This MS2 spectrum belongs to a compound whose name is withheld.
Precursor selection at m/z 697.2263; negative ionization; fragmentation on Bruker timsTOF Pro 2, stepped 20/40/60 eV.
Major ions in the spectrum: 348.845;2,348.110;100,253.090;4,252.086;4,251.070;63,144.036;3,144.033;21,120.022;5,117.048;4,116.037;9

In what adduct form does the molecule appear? [2M-H]-. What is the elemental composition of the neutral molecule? C18H15N5O3. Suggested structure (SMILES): c12ccc(C(=O)Nc3ccc(OCc4nnc(C)o4)cc3)cc1nc[nH]2. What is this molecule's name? N-{4-[(5-methyl-1,3,4-oxadiazol-2-yl)methoxy]phenyl}-1H-1,3-benzodiazole-5-carboxamide.
